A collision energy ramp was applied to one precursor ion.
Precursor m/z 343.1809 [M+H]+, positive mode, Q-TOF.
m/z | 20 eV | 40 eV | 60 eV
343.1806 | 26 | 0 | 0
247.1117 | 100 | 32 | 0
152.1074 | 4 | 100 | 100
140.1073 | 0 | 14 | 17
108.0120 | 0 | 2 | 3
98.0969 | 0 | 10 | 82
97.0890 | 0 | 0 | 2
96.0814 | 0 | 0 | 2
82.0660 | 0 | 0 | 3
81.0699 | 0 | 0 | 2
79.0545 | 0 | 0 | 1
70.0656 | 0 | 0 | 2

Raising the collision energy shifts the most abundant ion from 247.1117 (C10H19N2O3S+) to 152.1074 (C9H14NO+).
Annotate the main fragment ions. 247.1117 C10H19N2O3S+, 152.1074 C9H14NO+, 140.1073 C8H14NO+, 98.0969 C6H12N+. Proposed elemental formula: C15H26N4O3S. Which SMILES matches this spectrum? Cc1cc(C)n(CC2CCCCN2C(=O)CCNS(C)(=O)=O)n1.
